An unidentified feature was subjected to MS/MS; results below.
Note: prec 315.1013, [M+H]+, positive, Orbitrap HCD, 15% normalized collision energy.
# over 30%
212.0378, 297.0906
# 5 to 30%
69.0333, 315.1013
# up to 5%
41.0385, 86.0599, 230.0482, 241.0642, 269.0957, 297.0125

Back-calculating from [M+H]+, 315.1013 - 1.0073 yields a neutral mass of 314.0940 Da.
Mass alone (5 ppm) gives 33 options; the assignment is C13H18N2O5S, error +1.2 ppm, RDBE 6.
Explained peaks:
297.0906 C13H17N2O4S+, loss of water (H2O)
241.0642 C10H13N2O3S+, loss of C3H6O2 (methyl acetate or propionic acid)
230.0482 C9H12NO4S+, loss of C4H7NO
212.0378 C9H10NO3S+, loss of C4H9NO2
69.0333 C4H5O+, loss of C9H14N2O4S
Candidate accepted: C(NC(=O)c1cccc(S(=O)(=O)N(C)C)c1)C(C)C(=O)O, C13H18N2O5S.
Exact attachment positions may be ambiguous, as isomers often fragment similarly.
